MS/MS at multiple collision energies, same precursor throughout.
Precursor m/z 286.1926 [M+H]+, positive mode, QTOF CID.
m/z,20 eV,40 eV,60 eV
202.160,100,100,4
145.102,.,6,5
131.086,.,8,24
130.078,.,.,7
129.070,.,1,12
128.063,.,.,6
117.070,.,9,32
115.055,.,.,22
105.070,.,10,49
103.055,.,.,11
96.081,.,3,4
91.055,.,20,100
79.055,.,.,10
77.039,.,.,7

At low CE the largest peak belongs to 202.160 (C14H20N+); by high CE, 91.055 (C7H7+) is largest.
1. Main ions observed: 202.160 C14H20N+; 131.086 C10H11+; 129.070 C10H9+; 117.070 C9H9+; 115.055 C9H7+; 105.070 C8H9+; 103.055 C8H7+; 91.055 C7H7+
2. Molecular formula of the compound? C17H23N3O
3. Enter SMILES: Cc1noc(CN2CCCC(C)(c3ccccc3)CC2)n1
